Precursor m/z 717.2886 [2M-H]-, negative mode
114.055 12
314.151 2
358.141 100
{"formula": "C18H21N3O5", "fragments": "358.141 C18H20N3O5-, 114.055 C5H8NO2-", "groups": "carboxylic acid; amide; methoxy; benzene ring; pyrrolidine", "smiles": "COc1ccc(-c2noc(CCCC(=O)N3CCC(C(=O)O)C3)n2)cc1", "instrument": "Bruker timsTOF Pro 2", "collision_energy": "stepped 20/40/60 eV", "ccs": "254.0"}
